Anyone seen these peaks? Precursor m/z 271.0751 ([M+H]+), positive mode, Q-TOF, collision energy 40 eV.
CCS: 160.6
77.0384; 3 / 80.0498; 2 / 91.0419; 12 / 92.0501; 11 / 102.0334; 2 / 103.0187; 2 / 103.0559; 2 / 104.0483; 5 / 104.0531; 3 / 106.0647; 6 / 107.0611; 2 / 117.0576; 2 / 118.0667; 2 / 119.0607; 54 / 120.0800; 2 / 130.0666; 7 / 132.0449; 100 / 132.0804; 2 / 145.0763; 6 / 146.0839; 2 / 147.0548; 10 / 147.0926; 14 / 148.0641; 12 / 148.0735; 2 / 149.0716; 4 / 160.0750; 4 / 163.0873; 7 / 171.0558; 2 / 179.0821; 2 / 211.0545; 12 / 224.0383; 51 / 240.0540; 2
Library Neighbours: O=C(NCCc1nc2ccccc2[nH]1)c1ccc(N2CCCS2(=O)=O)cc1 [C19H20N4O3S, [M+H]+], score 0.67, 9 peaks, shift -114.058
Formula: C11H14N2O4S
Groups: amide; aniline nitrogen; sulfonamide; benzene ring
Smiles: CONC(=O)c1ccc(N2CCCS2(=O)=O)cc1
